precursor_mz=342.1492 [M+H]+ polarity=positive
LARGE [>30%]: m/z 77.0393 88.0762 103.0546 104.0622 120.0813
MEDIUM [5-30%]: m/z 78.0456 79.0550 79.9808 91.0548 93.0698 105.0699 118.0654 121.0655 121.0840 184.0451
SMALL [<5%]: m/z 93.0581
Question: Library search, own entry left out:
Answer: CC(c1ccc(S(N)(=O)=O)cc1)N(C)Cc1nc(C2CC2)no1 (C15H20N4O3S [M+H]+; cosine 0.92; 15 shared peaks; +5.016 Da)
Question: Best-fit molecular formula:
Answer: C15H23N3O4S
Question: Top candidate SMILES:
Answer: CC(c1ccc(S(N)(=O)=O)cc1)N(C)CC(=O)N1CCOCC1
Question: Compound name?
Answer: 4-(1-{methyl[2-(morpholin-4-yl)-2-oxoethyl]amino}ethyl)benzene-1-sulfonamide
Question: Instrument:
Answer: Bruker timsTOF Pro 2
Question: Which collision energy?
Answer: 60 eV
Question: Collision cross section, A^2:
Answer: 178.6
